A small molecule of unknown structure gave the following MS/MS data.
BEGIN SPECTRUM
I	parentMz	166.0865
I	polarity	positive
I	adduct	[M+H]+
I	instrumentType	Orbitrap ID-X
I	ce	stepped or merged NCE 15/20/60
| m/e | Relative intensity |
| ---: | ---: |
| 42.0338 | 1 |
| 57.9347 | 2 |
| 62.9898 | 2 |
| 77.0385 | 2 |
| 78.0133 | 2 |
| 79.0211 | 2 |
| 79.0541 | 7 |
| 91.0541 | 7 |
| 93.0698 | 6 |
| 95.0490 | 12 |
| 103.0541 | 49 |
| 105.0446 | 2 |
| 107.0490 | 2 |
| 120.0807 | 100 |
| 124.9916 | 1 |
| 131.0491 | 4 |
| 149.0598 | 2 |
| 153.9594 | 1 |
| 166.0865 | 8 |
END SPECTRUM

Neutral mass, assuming [M+H]+: 166.0865 - 1.0073 = 165.0792 Da.
Only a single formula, C9H11NO2, lies within 5 ppm of the measured mass (+1.5 ppm, RDBE 5).
Key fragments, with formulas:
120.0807 C8H10N+, loss of formic acid (or H2O + CO) (CH2O2); phenylalanine immonium
103.0541 C8H7+, loss of CH5NO2
93.0698 C7H9+, loss of C2H3NO2
91.0541 C7H7+, loss of glycine (C2H5NO2); benzyl/tropylium
79.0541 C6H7+, loss of C3H5NO2
Bond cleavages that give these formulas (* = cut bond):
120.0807 *C(N)Cc1ccccc1
103.0541 *C(*)Cc1ccccc1
93.0698 *Cc1ccccc1
91.0541 *Cc1ccccc1
Identify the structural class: Carboxylic acids and derivatives / Amino acids, peptides, and analogues
Reported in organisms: Caenorhabditis elegans, Escherichia coli, Atractylodes lancea, among others
Record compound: phenylalanine [C9H11NO2] NC(Cc1ccccc1)C(=O)O
